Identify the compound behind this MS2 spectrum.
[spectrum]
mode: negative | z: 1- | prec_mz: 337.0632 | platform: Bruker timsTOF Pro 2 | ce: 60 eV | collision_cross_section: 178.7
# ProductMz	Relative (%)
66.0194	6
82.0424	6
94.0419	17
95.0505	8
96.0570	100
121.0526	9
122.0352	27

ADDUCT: [M-H]-
FORMULA: C15H16Cl2N4O
SMILES: C(NC(=O)Cc1nc(C)n[nH]1)(c1c(Cl)cccc1Cl)C1CC1
